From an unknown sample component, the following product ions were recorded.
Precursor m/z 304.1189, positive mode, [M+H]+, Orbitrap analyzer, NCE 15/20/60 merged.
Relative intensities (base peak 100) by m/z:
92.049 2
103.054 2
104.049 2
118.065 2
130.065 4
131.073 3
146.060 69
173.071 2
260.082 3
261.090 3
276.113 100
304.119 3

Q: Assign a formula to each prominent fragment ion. 146.060 C9H8NO+, 131.073 C9H9N+, 130.065 C9H8N+
Which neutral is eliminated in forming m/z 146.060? C8H6N4
Formula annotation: C17H13N5O
Proposed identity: 1-methyl-3-(1-phenyl-1H-tetraazol-5-yl)-4(1H)-quinolinone
Canonical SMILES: c1cccc2c(=O)c(-c3nnnn3-c3ccccc3)cn(C)c12
